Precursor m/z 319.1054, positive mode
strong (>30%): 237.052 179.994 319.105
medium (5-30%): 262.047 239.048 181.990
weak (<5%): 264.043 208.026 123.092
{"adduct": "[M+H]+", "formula": "C15H18N4S2", "fragments": "237.052 C11H13N2S2+, 179.994 C8H6NS2+", "smiles": "Cc1cnn(CC(C)NCc2csc(-c3cccs3)n2)c1", "instrument": "Bruker timsTOF Pro 2", "collision_energy": "20 eV", "ccs": "175.5"}
